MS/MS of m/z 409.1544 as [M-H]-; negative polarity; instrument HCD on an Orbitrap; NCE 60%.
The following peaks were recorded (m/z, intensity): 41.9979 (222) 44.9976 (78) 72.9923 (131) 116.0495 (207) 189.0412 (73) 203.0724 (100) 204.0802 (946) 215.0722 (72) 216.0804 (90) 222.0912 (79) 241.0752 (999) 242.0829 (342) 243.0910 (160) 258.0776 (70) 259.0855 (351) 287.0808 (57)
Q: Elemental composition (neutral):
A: C26H22N2O3
Q: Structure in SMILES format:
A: COC(=O)C(Cc1ccccc1)NC(=O)c1cc(-c2ccccc2)nc2ccccc12
